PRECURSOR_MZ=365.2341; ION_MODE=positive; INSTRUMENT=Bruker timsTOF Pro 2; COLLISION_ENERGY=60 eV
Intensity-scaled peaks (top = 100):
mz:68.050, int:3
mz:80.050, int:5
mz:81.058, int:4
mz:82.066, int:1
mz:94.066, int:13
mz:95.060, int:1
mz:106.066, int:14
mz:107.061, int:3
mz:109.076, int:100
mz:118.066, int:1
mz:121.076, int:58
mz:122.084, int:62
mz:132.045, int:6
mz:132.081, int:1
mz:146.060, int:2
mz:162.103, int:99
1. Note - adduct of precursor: [M+H]+
2. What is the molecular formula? C22H28N4O
3. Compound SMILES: Cc1nn(CCC#N)c(C)c1CCC(=O)N1CCCCCc2ccccc21
4. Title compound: 3-{4-[3-(1,2,3,4,5,6-hexahydro-1-benzazocin-1-yl)-3-oxopropyl]-3,5-dimethyl-1H-pyrazol-1-yl}propanenitrile
